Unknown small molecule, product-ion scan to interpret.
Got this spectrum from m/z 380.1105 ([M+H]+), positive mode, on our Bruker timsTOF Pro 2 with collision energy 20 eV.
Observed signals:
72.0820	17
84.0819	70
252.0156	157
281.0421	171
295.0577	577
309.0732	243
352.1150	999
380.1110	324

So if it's [M+H]+, the molecule itself is 380.1105 - 1.0073 = 379.1032 Da.
Formula: C17H21N3O3S2, +2.1 ppm, RDBE 9 (one of 130 candidates at 10 ppm).
Peak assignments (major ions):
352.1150 C16H22N3O2S2+, loss of carbon monoxide (CO)
309.0732 C14H17N2O2S2+, loss of C3H5NO
295.0577 C13H15N2O2S2+, loss of C4H7NO
281.0421 C12H13N2O2S2+, loss of C5H9NO
252.0156 C11H10NO2S2+, loss of C6H12N2O
Which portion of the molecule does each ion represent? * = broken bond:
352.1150 *NCCCN(Cc1csc(-c2ccc(S(C)(=O)=O)cc2)n1)C(*)C
281.0421 *CN(*)Cc1csc(-c2ccc(S(C)(=O)=O)cc2)n1
252.0156 *Cc1csc(-c2ccc(S(C)(=O)=O)cc2)n1
Taken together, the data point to CC1C(=O)NCCCN1Cc1csc(-c2ccc(S(C)(=O)=O)cc2)n1 (C17H21N3O3S2).
